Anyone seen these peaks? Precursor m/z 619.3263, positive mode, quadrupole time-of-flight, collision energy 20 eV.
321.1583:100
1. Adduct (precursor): [2M+Na]+
2. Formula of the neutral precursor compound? C18H22N2O2
